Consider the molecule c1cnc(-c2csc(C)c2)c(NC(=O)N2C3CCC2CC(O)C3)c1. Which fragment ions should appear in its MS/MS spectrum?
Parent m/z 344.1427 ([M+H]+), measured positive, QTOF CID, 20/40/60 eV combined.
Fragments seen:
BIG PEAKS (>30%): 217.044 [C11H9N2OS+],344.143 [C18H22N3O2S+]. MID-SIZE PEAKS (5-30%): 199.033 [C11H7N2S+],128.108 [C7H14NO+]. SMALL PEAKS (<5%): 184.064 [C11H8N2O+],155.062,202.020 [C10H6N2OS+],93.070 [C7H9+],172.022 [C10H6NS+],173.029 [C10H7NS+].
CCS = 184.3
